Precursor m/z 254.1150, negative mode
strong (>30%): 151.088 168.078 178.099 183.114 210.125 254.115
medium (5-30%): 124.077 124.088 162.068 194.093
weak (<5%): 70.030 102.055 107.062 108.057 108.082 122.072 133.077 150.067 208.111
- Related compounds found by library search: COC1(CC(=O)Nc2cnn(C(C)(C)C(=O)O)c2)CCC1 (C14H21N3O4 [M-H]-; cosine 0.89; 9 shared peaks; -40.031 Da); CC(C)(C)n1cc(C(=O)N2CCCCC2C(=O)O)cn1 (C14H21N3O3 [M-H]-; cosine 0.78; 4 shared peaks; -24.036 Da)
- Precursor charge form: [M-H]-
- what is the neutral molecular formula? C11H17N3O4
- Characteristic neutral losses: CO2 (carbon dioxide) to 210.125
- Double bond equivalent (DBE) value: 5
- functional_groups: carboxylic acid, amide, methoxy, pyrazole
- Structure, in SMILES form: COCCC(=O)Nc1cnn(C(C)(C)C(=O)O)c1
- Identify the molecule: 2-[4-(3-methoxypropanamido)-1H-pyrazol-1-yl]-2-methylpropanoic acid
- Instrument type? Bruker timsTOF Pro 2
- Which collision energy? 20 eV
- CCS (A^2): 160.0
